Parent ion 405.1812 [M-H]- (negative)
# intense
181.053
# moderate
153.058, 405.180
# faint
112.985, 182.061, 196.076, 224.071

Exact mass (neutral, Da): 406.1893
From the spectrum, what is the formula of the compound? C24H26N2O4
Precursor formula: C24H25N2O4-
Major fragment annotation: 181.053 C12H7NO-; 153.058 C11H7N-
Is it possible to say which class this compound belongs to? Organoheterocyclic compounds > Indoles and derivatives > Carbazoles
Give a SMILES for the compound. COc1ccccc1OCCNCC(O)COc1cccc2[nH]c3ccccc3c12
Name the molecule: carvedilol
MS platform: Orbitrap ID-X, MSn scans merged into one pseudo-MS2
Which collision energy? merged NCE 20/40/45/60
